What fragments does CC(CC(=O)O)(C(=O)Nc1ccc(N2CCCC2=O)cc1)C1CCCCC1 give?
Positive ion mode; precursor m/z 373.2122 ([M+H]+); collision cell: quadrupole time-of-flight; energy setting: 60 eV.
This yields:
| m/z | rel. int. |
|---|---|
| 81.0708 | 77 |
| 91.0551 | 28 |
| 105.0705 | 58 |
| 107.0613 | 139 |
| 109.1016 | 185 |
| 121.0767 | 87 |
| 132.0814 | 142 |
| 147.0921 | 49 |
| 159.0924 | 52 |
| 160.0761 | 31 |
| 174.0921 | 25 |
| 175.0871 | 999 |
| 177.1032 | 581 |
| 201.1031 | 26 |
| 203.0828 | 111 |
| 219.1141 | 64 |
CCS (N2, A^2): 198.6
